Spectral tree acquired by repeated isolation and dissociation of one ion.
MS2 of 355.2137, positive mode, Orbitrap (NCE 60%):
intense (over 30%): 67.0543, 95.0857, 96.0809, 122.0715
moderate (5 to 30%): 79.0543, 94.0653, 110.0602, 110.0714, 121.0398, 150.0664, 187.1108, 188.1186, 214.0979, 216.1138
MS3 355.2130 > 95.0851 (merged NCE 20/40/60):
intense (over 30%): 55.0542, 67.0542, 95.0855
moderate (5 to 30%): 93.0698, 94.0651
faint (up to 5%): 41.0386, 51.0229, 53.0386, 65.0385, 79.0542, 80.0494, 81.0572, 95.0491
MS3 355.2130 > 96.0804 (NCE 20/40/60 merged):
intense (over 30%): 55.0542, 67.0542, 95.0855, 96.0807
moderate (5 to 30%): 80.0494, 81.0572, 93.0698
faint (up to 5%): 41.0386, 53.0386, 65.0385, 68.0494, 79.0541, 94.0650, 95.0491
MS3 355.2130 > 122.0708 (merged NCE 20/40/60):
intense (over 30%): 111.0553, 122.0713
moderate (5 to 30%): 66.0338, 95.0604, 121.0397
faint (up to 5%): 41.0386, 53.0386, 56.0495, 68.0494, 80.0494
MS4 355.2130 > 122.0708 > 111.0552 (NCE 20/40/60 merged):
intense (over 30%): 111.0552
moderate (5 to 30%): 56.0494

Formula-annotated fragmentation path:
C20H27N4O2+ -(C13H16N4O2)-> C7H11+
C20H27N4O2+ -(C14H17N3O2)-> C6H10N+
C20H27N4O2+ -(C14H19NO2)-> C6H8N3+
Adduct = [M+H]+
Formula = C20H26N4O2
Smiles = O=C(C1CCCC2CC21)N1CCC2(C1)CN(c1ncc3c(n1)COC3)C2
